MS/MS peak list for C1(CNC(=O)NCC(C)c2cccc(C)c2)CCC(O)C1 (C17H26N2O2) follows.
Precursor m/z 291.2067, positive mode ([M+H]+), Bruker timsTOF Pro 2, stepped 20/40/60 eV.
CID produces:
High (> 30 %)	81.0703, 105.0704, 116.1074, 133.1016, 150.1280, 273.1965
Mid (5–30 %)	77.0391, 79.0548, 98.0969, 291.2073
Ion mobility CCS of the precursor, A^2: 169.0
